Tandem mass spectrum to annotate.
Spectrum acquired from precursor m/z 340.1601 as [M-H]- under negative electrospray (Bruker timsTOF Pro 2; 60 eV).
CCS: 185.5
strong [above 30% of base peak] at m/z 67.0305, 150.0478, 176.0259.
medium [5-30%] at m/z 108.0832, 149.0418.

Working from [M-H]-: M = 340.1601 + 1.0073 = 341.1674 Da.
Exam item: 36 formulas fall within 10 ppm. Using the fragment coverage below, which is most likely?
C18H23N5S -0.1 ppm, 100%
C10H27N7O2S2 +1.8 ppm, 97%
C18H20FN5O +6.4 ppm, 100%
C20H21F2N3 -8.7 ppm, 97%
C21H19N5 +9.8 ppm, 97%
Fragment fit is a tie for C18H20FN5O and C18H23N5S. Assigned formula C18H20FN5O (+6.4 ppm, RDBE 11).
Product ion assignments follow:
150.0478 C7H5FN3-, loss of C11H14N2O
67.0305 C3H3N2-, loss of C15H16FN3O
Interpreted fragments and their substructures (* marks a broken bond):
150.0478 *Nc1nc2ccc(F)cc2n1*
67.0305 *c1ccnn1*
What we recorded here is 1-cyclopentyl-N-(1-ethyl-6-fluoro-1H-1,3-benzodiazol-2-yl)-1H-pyrazole-5-carboxamide, with formula C18H20FN5O and SMILES CCn1c(NC(=O)c2ccnn2C2CCCC2)nc2ccc(F)cc21.
